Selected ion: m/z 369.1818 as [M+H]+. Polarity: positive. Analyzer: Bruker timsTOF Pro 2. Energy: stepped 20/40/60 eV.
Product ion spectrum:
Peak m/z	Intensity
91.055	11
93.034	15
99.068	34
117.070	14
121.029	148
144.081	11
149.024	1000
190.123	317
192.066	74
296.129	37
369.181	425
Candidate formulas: C21H24N2O4 (+2.5 ppm), C12H29N6O3PS (-3.9 ppm), C16H33ClN2OS2 (+6.1 ppm), C16H22F2N6O2 (-7.4 ppm), C14H29N2O7P (+8.9 ppm); 67 CHNOPSFCl formulas within 10 ppm
Molecular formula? C21H24N2O4
What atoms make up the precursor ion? C21H25N2O4+
Give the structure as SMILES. c1(C(=O)N(C)CC2OCCN(C)C2c2ccccc2)ccc(C(=O)O)cc1
